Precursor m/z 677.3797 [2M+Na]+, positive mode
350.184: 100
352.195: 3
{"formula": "C19H25N3O2", "fragments": "350.184 C19H25N3NaO2+", "instrument": "Bruker timsTOF Pro 2", "collision_energy": "20/40/60 eV combined", "ccs": "262.4"}
